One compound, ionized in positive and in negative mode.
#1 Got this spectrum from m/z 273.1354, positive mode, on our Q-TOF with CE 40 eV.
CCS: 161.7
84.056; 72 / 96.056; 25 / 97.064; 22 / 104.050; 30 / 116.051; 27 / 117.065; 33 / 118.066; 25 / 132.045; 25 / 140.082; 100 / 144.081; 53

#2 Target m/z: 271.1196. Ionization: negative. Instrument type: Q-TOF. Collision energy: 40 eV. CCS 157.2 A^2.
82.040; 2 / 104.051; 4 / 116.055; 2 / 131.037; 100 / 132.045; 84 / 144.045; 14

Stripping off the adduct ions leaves 272.1281 from 273.1354 as [M+H]+; 272.1269 from 271.1196 as [M-H]-.
Formula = C14H16N4O2
Fragments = from the [M+H]+ precursor, 144.081 C10H10N+, 140.082 C6H10N3O+, 116.051 C8H6N+, 104.050 C7H6N+, 84.056 C3H6N3+
Smiles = Cc1cn(CC(O)COc2cccc3[nH]ccc23)nn1
Name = 1-(1H-indol-4-yloxy)-3-(4-methyl-1H-1,2,3-triazol-1-yl)propan-2-ol
